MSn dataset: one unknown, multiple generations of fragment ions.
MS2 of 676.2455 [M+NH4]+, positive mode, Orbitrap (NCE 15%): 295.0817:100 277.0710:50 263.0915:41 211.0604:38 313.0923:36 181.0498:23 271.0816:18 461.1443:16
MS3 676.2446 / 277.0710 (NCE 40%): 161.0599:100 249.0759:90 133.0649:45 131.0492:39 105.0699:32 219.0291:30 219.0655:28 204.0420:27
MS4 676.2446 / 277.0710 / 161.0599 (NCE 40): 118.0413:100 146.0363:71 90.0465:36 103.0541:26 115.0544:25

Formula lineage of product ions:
C29H42NO17+, minus C15H29NO11 gives C14H13O6+, minus C4H4O4 gives C10H9O2+
{"formula": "C29H38O17", "class": "Tannins / Hydrolyzable tannins", "smiles": "COc1cc(C(=O)OCC2(O)COC(OCC3OC(Oc4c(OC)cc(CO)cc4OC)C(O)C(O)C3O)C2O)cc(OC)c1O"}
